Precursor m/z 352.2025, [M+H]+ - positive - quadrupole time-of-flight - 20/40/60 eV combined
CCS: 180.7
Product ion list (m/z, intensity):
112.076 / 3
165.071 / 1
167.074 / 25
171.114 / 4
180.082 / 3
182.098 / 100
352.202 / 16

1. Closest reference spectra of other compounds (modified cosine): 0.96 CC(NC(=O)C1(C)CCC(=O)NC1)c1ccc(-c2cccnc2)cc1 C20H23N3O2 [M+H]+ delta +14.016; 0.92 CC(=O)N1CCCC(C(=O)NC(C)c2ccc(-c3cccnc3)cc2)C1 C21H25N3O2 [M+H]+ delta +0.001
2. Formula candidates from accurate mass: C21H25N3O2 (+1.6 ppm), C11H23F2N9O2 (+2.7 ppm), C11H26FN9OS (-3.7 ppm), C11H29N9S2 (-10.0 ppm); 34 CHNOPSFCl formulas within 10 ppm
3. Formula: C21H25N3O2
4. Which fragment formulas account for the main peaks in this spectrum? 182.098 C13H12N+, 180.082 C13H10N+, 171.114 C8H15N2O2+, 167.074 C12H9N+
5. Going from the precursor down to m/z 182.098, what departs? C8H14N2O2
6. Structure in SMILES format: CC(=O)N1CCC(C(=O)NC(C)c2ccc(-c3cccnc3)cc2)CC1
7. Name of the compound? 1-acetyl-N-{1-[4-(pyridin-3-yl)phenyl]ethyl}piperidine-4-carboxamide
